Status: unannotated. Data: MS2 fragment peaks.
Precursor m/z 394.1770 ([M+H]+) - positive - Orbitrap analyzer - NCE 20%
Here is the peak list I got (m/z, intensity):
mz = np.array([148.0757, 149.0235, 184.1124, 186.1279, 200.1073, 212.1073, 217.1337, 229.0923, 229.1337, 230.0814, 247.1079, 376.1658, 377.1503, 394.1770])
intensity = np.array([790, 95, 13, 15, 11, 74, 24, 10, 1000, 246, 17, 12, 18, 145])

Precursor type [M+H]+; M(neutral) = 394.1770 - 1.0073 = 393.1697 Da.
Against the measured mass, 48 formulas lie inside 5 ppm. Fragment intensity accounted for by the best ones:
C22H23N3O4 +2.2 ppm, 100%
C20H25F2N3OS +2.8 ppm, 100%
C12H21F2N9O4 +3.2 ppm, 100%
Fragment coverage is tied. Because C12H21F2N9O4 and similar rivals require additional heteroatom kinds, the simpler C22H23N3O4 is chosen (+2.2 ppm; RDBE 13).
Main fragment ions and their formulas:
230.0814 C13H12NO3+, loss of C9H12N2O
229.1337 C14H17N2O+, loss of C8H7NO3
212.1073 C14H14NO+, loss of C8H10N2O3
149.0235 C8H5O3+, loss of C14H19N3O
148.0757 C9H10NO+, loss of C13H14N2O3
Identify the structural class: Piperidines / N-acylpiperidines
Spectrum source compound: C1CC2(CCN1C(=O)c1ccc3c(c1)OCO3)NC(=O)c1cc(C)ccc1N2C, C22H23N3O4.
